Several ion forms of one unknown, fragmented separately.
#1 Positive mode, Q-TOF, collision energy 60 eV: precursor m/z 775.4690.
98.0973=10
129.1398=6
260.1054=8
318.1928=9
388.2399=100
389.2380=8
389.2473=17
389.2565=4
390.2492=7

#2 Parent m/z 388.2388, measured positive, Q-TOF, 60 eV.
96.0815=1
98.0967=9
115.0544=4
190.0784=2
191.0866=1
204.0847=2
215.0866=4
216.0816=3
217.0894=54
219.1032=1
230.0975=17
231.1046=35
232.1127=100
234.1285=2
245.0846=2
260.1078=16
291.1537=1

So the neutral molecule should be 387.2309 from 775.4690 as [2M+H]+, 387.2315 from 388.2388 as [M+H]+.
- Give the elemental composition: C25H29N3O
- Product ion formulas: from the [2M+H]+ precursor, 388.2399 C25H30N3O+, 260.1054 C18H14NO+, 129.1398 C7H17N2+, 98.0973 C6H12N+
- Proposed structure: Cc1nc2ccccc2c(-c2ccccc2)c1CC(=O)N(C)C1CCN(C)CC1
